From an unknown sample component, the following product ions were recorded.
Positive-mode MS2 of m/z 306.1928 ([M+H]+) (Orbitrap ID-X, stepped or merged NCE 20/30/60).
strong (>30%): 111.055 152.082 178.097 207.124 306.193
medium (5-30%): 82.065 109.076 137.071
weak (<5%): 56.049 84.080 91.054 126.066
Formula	C15H23N5O2
Smiles	COc1cc(N2CCN(CC(=O)N3CCCC3)CC2)ncn1
